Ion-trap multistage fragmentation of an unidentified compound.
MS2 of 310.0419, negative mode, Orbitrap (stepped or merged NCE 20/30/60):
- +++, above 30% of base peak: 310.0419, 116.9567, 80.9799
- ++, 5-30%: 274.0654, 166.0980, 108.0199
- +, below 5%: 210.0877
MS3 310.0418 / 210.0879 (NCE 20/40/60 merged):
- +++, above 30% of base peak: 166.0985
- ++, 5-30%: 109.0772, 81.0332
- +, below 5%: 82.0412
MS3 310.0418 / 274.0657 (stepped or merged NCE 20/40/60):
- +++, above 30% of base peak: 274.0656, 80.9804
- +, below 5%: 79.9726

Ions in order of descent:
C13H13ClN3O2S-, minus ClH gives C13H12N3O2S-
ADDUCT: [M-H]-
FORMULA: C13H14ClN3O2S
SMILES: O=C(Nc1cnn(CC2CCCO2)c1)c1ccc(Cl)s1
